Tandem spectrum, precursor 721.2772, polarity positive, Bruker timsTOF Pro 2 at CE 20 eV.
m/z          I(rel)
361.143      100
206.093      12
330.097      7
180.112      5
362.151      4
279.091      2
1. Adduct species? [2M+H]+
2. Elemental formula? C18H21ClN4O2
3. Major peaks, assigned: 361.143 C18H22ClN4O2+, 206.093 C10H12N3O2+, 180.112 C9H14N3O+
4. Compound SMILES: CN1C(=O)CC(C(=O)NCCc2cccc(Cl)c2)C1c1cnn(C)c1
